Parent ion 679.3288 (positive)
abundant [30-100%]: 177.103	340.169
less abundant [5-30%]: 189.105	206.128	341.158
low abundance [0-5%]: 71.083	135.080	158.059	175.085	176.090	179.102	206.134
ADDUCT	[2M+H]+
FORMULA	C16H25N3O3S
FRAGMENTS	206.128 C11H16N3O+, 189.105 C8H17N2OS+, 177.103 C10H13N2O+
SMILES	CN1C(=O)CC(CNS(=O)(=O)CC(C)(C)C)C1c1cccnc1
INSTRUMENT	Bruker timsTOF Pro 2
COLLISION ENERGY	60 eV
CCS	258.6
